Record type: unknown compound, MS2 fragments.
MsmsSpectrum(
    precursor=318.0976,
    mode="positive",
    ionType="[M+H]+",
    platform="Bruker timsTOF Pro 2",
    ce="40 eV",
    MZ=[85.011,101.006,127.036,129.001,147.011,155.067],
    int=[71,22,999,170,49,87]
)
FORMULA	C14H17F2NO3S
SMILES	CC(CNC(=O)C1CCS(=O)(=O)C1)c1ccc(F)cc1F
